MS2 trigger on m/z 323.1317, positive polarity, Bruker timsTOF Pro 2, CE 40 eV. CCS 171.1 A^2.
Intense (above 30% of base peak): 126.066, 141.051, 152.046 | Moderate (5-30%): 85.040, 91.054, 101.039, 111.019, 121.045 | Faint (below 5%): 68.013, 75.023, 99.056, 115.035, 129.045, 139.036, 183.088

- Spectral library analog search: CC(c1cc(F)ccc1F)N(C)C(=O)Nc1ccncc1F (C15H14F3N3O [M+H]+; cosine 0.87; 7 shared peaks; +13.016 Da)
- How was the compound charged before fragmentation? [M+H]+
- Monoisotopic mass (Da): 322.1241
- Possible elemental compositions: C15H16F2N4O2 (+0.9 ppm), C10H19F5N4S (-2.0 ppm), C11H23N4O3PS (+4.9 ppm), C21H14N4 (+8.0 ppm); 52 CHNOPSFCl formulas within 10 ppm
- Give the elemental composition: C15H16F2N4O2
- Which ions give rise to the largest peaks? 152.046 C6H6N3O2+; 141.051 C8H7F2+; 126.066 C5H8N3O+; 121.045 C8H6F+; 115.035 C6H5F2+; 101.039 C8H5+; 91.054 C7H7+
- Rings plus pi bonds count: 9
- Predicted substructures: methoxy, urea, benzene ring, pyrimidine, aryl fluoride
- What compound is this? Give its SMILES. COc1cc(NC(=O)N(C)C(C)c2ccc(F)c(F)c2)ncn1
